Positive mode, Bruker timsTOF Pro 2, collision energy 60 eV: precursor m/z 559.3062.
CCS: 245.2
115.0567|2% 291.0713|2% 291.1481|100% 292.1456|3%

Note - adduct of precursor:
[2M+Na]+
Give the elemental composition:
C17H20N2O
